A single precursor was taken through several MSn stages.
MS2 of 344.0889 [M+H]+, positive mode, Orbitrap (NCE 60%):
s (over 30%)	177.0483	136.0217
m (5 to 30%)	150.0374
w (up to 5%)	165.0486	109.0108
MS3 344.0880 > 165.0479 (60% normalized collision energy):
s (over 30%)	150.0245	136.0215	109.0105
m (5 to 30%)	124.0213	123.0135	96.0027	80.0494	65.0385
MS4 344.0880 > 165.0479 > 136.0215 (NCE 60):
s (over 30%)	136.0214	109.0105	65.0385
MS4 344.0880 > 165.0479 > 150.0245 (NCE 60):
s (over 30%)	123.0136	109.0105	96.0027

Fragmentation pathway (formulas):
C17H18N3OS2+ -(C9H9NOS)-> C8H9N2S+ -(CH3N)-> C7H6NS+
C17H18N3OS2+ -(C9H9NOS)-> C8H9N2S+ -(CH3)-> C7H6N2S+
- Deduce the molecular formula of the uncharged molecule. C17H17N3OS2
- Give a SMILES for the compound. CSc1ccccc1NC(=O)CN(C)c1nc2ccccc2s1
